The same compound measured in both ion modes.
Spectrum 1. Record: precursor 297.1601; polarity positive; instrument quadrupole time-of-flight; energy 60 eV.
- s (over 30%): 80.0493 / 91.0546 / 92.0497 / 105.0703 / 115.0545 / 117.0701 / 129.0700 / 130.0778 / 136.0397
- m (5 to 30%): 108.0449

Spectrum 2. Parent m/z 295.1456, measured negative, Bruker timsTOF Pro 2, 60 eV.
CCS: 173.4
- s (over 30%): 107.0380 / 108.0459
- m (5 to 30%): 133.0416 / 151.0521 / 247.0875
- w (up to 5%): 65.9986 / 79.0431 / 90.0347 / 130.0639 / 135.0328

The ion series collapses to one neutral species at 314.1634 from 297.1601 as [M+H-H2O]+; 314.1634 from 295.1456 as [M-H-H2O]-.
From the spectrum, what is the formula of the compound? C18H22N2O3
Note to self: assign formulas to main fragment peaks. from the [M-H-H2O]- precursor, 151.0521 C7H7N2O2-; 133.0416 C7H5N2O-; 108.0459 C6H6NO-; 107.0380 C6H5NO-; 79.0431 C5H5N-
Predicted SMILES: O=C(c1cc(C)no1)N1CCC(Oc2ccc(C)c(C)c2)CC1
